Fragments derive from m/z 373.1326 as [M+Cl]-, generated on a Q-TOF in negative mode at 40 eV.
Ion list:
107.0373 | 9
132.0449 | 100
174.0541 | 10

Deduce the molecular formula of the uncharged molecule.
C20H22N2O3
Inferred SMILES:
CCC1CN(C(=O)Cc2ccccc2NC(C)=O)c2ccccc2O1
